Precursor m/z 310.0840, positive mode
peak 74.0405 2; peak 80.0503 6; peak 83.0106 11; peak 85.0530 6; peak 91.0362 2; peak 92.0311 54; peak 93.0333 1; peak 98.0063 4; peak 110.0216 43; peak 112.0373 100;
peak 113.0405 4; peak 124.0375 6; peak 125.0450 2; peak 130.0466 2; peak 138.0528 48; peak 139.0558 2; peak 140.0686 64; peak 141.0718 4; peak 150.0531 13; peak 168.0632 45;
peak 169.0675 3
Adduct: [M+H]+
Candidate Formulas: C19H10F3N (+0.6 ppm), C11H14F3N3O2S (+2.7 ppm), C10H16ClF4NO3 (+4.0 ppm), C13H15N3O4S (-5.2 ppm), C11H9F2N7O2 (-6.0 ppm); 53 CHNOPSFCl formulas within 10 ppm
Formula: C11H14F3N3O2S
Fragments: 168.0632 C6H9F3NO+; 140.0686 C5H9F3N+; 138.0528 C5H7F3N+; 112.0373 C3H5F3N+; 92.0311 C3H4F2N+
Smiles: O1CCN(CC(F)(F)F)C(C(=O)NCc2nccs2)C1
Instrument: Bruker timsTOF Pro 2
Collision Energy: 60 eV
Ccs: 162.2
